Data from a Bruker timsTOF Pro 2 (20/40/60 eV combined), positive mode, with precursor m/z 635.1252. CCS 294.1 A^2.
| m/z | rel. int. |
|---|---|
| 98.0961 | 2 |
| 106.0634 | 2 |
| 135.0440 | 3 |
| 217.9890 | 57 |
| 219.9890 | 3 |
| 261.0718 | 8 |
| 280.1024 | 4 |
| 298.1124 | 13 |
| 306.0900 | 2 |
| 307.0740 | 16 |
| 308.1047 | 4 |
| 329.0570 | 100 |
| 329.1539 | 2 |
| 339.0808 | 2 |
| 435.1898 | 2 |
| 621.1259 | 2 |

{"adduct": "[2M+Na]+", "formula": "C14H14N2O4S", "smiles": "O=C(O)C1CCCCN1C(=O)c1ncoc1-c1cccs1"}
